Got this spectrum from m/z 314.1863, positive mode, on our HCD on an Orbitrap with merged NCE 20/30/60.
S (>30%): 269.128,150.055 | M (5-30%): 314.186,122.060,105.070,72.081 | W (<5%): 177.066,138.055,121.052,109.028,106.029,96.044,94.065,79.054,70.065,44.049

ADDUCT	[M+H]+
NEUTRAL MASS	313.1790
CANDIDATE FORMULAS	C18H23N3O2 (0.0 ppm), C8H21F2N9O2 (+1.3 ppm), C15H27ClF3N (+2.0 ppm), C11H23N9S (-2.2 ppm), C12H29Cl2N5 (-3.1 ppm); 13 CHNOPSFCl formulas within 5 ppm
FORMULA	C18H23N3O2
SMILES	Cc1cccc(CNC(=O)c2ccc(=O)n(CCN(C)C)c2)c1
NAME	1-[2-(DIMETHYLAMINO)ETHYL]-N-[(3-METHYLPHENYL)METHYL]-6-OXO-1,6-DIHYDROPYRIDINE-3-CARBOXAMIDE
